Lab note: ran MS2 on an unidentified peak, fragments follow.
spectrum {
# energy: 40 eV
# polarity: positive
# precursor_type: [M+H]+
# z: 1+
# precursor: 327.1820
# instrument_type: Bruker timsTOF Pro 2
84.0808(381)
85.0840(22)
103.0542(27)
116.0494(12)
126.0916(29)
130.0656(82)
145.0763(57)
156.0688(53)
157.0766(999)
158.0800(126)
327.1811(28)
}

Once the [M+H]+ adduct is accounted for, M = 327.1820 - 1.0073 = 326.1747 Da.
The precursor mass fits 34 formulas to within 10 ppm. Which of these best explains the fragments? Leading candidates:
C11H22N10S -0.7 ppm, 90%
C18H22N4O2 +1.4 ppm, 99%
C11H19FN10O +6.1 ppm, 99%
C16H21F3N4 +8.9 ppm, 90%
C14H18N10 +9.6 ppm, 90%
Result: C18H22N4O2 (+1.4 ppm, RDBE 10). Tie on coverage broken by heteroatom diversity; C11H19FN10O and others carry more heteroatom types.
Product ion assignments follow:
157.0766 C10H9N2+, loss of C8H14N2O2
156.0688 C10H8N2+, loss of C8H15N2O2
145.0763 C9H9N2+, loss of C9H14N2O2
84.0808 C5H10N+, loss of C13H13N3O2
Observed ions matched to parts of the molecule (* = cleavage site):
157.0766 *Cc1nccn1-c1ccccc1
156.0688 *Cc1nccn1-c1ccccc1
145.0763 *c1nccn1-c1ccccc1
84.0808 *N1CCC(*)(C)C1
Identified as 1-acetyl-3-methyl-N-[(1-phenyl-1H-imidazol-2-yl)methyl]pyrrolidine-3-carboxamide (C18H22N4O2); SMILES: CC(=O)N1CCC(C)(C(=O)NCc2nccn2-c2ccccc2)C1
